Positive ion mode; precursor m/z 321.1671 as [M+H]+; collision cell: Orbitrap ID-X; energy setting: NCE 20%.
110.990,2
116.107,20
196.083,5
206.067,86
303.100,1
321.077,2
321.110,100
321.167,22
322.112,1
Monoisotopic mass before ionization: 320.1597. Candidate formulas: C14H20N6O3 (+0.4 ppm), C11H24ClF3N4O (+2.3 ppm), C9H20F4N6O2 (+4.5 ppm); 17 CHNOPSFCl formulas within 5 ppm. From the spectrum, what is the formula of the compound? C14H20N6O3.
